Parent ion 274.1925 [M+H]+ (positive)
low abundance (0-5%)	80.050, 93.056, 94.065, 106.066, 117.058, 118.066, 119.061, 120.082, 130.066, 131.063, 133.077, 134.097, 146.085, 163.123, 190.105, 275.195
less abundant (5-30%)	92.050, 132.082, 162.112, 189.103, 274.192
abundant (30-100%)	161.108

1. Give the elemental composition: C16H23N3O
2. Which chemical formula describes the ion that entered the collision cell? C16H24N3O+
3. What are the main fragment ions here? 189.103 C11H13N2O+; 161.108 C10H13N2+; 132.082 C9H10N+; 119.061 C7H7N2+; 92.050 C6H6N+
4. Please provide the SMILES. O=C(CN(Cc1ccccn1)C1CC1)N1CCCCC1
5. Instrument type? Bruker timsTOF Pro 2
6. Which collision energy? stepped 20/40/60 eV
